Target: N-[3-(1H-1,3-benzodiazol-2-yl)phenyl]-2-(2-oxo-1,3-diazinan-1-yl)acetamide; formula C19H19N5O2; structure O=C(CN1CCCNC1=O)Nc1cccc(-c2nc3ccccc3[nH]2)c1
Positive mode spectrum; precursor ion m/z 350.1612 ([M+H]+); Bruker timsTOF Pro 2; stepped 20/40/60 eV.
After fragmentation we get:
<mzs>210.104 113.072 350.161 141.067</mzs>
<intensities>999 632 545 226</intensities>
<ann>"C13H12N3+" "C5H9N2O+" "C19H20N5O2+" "C6H9N2O2+"</ann>
